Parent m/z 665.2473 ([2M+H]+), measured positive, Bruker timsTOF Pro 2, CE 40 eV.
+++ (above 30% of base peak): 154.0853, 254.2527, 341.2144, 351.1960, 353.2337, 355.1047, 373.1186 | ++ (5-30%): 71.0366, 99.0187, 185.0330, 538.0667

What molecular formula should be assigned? C17H20N2O3S
In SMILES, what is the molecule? O=c1ccc2cc(S(=O)(=O)N3CCC(C4CC4)CC3)ccc2[nH]1
